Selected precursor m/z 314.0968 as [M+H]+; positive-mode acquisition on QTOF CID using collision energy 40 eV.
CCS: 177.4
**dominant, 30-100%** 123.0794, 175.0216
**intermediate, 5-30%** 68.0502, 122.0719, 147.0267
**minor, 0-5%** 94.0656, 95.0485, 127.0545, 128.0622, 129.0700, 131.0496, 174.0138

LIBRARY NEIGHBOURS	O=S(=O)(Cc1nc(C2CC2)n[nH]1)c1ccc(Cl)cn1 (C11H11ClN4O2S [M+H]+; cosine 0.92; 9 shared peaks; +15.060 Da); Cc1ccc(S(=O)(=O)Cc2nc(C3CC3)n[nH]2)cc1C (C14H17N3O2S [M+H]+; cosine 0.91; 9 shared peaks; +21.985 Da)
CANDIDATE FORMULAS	C24H11N (+1.2 ppm), C16H12F5N (+1.7 ppm), C16H15N3O2S (+3.3 ppm), C10H18Cl2FN5O (+7.3 ppm), C13H19N3O2S2 (-7.5 ppm); 53 CHNOPSFCl formulas within 10 ppm
FORMULA	C16H15N3O2S
GROUPS	sulfone, benzene ring
SMILES	O=S(=O)(Cc1nc(C2CC2)n[nH]1)c1ccc2ccccc2c1
